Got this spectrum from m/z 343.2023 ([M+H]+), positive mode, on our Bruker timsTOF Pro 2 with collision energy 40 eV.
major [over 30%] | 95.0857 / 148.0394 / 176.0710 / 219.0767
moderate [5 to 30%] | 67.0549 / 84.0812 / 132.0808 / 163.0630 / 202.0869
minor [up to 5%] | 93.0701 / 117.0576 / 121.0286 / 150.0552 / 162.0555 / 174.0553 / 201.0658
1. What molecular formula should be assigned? C20H26N2O3
2. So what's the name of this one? 3-{[1-(2,2-dicyclopropylacetyl)piperidin-4-yl]amino}benzoic acid
3. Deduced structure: O=C(O)c1cccc(NC2CCN(C(=O)C(C3CC3)C3CC3)CC2)c1
